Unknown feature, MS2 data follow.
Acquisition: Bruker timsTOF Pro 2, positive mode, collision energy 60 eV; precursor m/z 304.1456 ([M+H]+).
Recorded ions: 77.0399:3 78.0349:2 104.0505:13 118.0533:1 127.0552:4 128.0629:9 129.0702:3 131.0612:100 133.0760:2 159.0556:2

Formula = C19H17N3O
Smiles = O=C(Cc1c[nH]c2ncccc12)NC1C2Cc3ccccc3C21
